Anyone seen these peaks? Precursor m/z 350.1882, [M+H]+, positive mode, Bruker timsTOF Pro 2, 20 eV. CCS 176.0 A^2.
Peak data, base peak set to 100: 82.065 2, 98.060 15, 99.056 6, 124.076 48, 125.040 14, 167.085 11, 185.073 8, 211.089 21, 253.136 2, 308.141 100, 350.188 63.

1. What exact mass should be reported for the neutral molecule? 349.1802
2. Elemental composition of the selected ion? C18H25FN3O3+
3. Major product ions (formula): 308.141 C15H19FN3O3+, 211.089 C10H12FN2O2+, 124.076 C7H10NO+
4. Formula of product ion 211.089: C10H12FN2O2+
5. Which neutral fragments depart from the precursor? C3H6 (propene) to 308.141
6. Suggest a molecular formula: C18H24FN3O3
7. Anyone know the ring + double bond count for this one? 8
8. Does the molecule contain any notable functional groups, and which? urea, benzene ring, aryl fluoride
9. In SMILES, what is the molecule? Cc1noc(C)c1C(C)NC(=O)NCc1ccc(OC(C)C)c(F)c1
